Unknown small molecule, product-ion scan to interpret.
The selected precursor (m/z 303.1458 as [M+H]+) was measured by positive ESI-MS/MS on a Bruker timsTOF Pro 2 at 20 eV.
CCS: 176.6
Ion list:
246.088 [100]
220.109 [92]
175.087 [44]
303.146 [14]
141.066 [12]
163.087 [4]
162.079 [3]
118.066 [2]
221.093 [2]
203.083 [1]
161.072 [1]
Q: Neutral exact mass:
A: 302.1379
Q: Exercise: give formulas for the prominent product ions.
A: 246.088 C12H12N3O3+; 220.109 C11H14N3O2+; 175.087 C10H11N2O+
Q: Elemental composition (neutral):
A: C15H18N4O3
Q: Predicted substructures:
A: amide, lactam, imide, aniline nitrogen, urea, benzene ring
Q: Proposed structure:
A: CN1Cc2c(NCC(=O)NC(=O)NC3CC3)cccc2C1=O
